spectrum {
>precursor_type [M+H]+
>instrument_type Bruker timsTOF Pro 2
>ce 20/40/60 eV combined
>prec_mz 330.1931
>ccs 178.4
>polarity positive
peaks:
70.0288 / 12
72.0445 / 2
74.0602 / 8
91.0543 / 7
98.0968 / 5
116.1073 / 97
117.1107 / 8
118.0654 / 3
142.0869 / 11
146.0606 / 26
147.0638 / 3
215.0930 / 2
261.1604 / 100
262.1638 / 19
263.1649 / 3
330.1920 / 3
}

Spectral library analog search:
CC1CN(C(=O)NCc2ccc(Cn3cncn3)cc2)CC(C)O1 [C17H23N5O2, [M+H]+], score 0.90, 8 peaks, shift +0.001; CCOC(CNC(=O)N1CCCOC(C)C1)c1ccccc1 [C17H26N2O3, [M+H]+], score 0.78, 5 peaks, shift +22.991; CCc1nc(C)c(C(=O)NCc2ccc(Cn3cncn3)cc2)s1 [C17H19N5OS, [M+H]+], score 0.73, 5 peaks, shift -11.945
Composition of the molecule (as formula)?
C17H23N5O2
Q: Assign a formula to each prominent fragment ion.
261.1604 C15H21N2O2+; 146.0606 C9H8NO+; 142.0869 C7H12NO2+; 116.1073 C6H14NO+; 98.0968 C6H12N+; 91.0543 C7H7+; 74.0602 C3H8NO+; 70.0288 C3H4NO+
Which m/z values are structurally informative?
91.0543 = benzyl/tropylium
Substructures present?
urea; benzene ring; morpholine
Structure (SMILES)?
CCC1CN(C(=O)NCc2ccc(Cn3cncn3)cc2)CCO1
Best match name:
2-ethyl-N-({4-[(1H-1,2,4-triazol-1-yl)methyl]phenyl}methyl)morpholine-4-carboxamide
